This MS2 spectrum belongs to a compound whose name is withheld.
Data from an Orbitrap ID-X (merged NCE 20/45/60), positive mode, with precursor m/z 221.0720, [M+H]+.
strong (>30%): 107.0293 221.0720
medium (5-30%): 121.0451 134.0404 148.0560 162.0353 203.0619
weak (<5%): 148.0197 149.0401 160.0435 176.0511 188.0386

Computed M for [M+H]+: 221.0720 - 1.0073 = 220.0647
There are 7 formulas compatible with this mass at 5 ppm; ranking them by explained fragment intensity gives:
C11H9FN2O2 -0.4 ppm, 100%
C12H13O2P -2.7 ppm, 2%
C8H13ClF4 +2.4 ppm, 0%
m/z 107.0293 unexplained by C12H13O2P; explained by C11H9FN2O2 as C7H4F+.
Going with C11H9FN2O2 here - most fragments fit it, -0.4 ppm off, RDBE 8.
Interpretation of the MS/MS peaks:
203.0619 C11H8FN2O+, loss of water (H2O)
107.0293 C7H4F+, loss of C4H6N2O2
Fragments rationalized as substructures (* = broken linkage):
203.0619 *C(=O)c1ccc(F)cc1-c1cncn1C
The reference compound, Cn1cncc1-c1cc(F)ccc1C(=O)O, has the formula C11H9FN2O2.
